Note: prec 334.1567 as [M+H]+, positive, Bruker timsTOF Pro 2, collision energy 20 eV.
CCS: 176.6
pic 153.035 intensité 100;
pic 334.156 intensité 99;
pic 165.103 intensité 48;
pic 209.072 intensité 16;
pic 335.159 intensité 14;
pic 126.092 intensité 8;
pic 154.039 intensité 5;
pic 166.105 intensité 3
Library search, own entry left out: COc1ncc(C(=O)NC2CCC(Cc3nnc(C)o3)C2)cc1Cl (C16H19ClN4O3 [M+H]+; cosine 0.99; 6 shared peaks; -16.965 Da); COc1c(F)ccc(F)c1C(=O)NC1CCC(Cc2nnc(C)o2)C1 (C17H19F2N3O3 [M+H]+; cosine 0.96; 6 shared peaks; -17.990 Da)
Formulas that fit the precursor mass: C17H20FN3O3 (+1.7 ppm), C17H23N3O2S (-5.0 ppm), C11H22F3N3O5 (-5.2 ppm), C15H17F2N7 (-5.8 ppm), C14H21F6NO (-9.9 ppm); 48 CHNOPSFCl formulas within 10 ppm
Neutral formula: C17H20FN3O3
Annotate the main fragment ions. 165.103 C9H13N2O+, 153.035 C8H6FO2+, 126.092 C7H12NO+
RDB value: 9
Identify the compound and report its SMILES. COc1cc(C(=O)NC2CCC(Cc3nnc(C)o3)C2)ccc1F
